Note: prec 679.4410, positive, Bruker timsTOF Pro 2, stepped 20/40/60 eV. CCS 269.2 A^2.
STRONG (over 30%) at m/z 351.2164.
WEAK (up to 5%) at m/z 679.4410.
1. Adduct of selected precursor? [2M+Na]+
2. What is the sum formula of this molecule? C19H28N4O
3. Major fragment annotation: 351.2164 C19H28N4NaO+
